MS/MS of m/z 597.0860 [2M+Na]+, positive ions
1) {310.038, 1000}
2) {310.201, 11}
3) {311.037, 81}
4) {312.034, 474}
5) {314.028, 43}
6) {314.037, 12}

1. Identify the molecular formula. C13H15Cl2NO2
2. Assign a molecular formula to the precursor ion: C26H30Cl4N2NaO4+
3. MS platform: Bruker timsTOF Pro 2
4. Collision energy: 20 eV
5. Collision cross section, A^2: 245.3
